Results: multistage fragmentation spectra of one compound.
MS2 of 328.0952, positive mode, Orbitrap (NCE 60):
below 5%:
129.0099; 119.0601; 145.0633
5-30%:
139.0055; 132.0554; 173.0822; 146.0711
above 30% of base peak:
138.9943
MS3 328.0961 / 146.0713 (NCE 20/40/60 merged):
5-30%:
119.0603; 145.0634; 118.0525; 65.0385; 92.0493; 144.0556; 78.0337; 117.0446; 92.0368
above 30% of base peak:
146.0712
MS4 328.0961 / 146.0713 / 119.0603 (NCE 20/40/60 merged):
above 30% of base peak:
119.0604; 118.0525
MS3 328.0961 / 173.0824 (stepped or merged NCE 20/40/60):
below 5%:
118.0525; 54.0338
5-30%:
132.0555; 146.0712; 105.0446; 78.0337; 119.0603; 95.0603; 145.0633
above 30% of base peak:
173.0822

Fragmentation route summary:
C16H15ClN5O+, minus C7H6ClNO gives C9H9N4+
{"adduct": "[M+H]+", "formula": "C16H14ClN5O", "smiles": "Cn1cc(-c2nccnc2CNC(=O)c2ccccc2Cl)cn1"}
